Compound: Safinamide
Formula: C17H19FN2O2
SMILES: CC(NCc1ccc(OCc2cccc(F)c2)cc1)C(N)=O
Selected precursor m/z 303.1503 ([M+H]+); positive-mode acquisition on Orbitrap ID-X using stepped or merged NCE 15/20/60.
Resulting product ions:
strong (>30%): 109.0447 215.0872
weak (<5%): 83.0291
